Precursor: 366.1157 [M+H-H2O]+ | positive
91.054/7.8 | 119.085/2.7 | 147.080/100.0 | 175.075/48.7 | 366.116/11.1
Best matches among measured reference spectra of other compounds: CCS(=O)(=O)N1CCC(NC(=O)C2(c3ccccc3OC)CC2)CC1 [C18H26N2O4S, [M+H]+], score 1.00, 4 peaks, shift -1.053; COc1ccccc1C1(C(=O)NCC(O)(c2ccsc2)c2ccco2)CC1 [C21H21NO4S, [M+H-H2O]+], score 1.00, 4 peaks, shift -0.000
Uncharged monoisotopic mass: 383.1191
Which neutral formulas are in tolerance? C13H17N7O7 (+0.1 ppm), C21H21NO4S (-0.4 ppm), C15H20F3NO7 (-0.5 ppm), C13H25N3O6S2 (+1.3 ppm), C14H23F6NS2 (+3.6 ppm); 62 CHNOPSFCl formulas within 5 ppm
What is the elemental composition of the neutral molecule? C21H21NO4S
List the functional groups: amide, alcohol, methoxy, benzene ring, furan, thiophene
Write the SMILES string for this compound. COc1ccccc1C1(C(=O)NCC(O)(c2ccoc2)c2cccs2)CC1
Instrument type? Orbitrap ID-X
Collision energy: 20% (normalized)
